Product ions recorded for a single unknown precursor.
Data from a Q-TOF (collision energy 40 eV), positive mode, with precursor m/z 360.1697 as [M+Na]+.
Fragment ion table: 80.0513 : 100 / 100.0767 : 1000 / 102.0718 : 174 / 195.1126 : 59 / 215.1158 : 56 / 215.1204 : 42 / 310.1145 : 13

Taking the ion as [M+Na]+, the neutral mass is 360.1697 - 22.9892 = 337.1805 Da.
formula_candidates=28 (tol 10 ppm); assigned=C17H24FN3O3; error=+0.9 ppm; rdbe=7
The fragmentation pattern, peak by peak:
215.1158 C11H16N2NaO+, loss of C6H8FNO2
195.1126 C10H15N2O2+, loss of C7H9FNNaO
102.0718 C5H9FN+, loss of C12H15N2NaO3
100.0767 C5H10NO+, loss of C12H14FN2NaO2; methylene-morpholinium
Which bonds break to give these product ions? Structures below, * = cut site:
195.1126 *CN1CC(*)CC1C(=O)N1CCOCC1
102.0718 *CN1CC(F)CC1*
The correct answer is 3-{[(2S,4R)-4-fluoro-2-(morpholine-4-carbonyl)pyrrolidin-1-yl]methyl}-4,5,6,7-tetrahydro-1,2-benzoxazole, C17H24FN3O3, SMILES O=C(C1CC(F)CN1Cc1noc2c1CCCC2)N1CCOCC1.
